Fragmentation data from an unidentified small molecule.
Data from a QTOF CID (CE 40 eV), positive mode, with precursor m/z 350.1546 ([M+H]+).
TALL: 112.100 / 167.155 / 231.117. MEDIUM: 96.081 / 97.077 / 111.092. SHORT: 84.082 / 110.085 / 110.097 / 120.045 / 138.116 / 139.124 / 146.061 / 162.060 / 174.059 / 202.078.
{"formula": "C17H23N3O3S", "smiles": "CC(c1nc2ccccc2o1)N1CCN(C2CCS(=O)(=O)C2)CC1"}
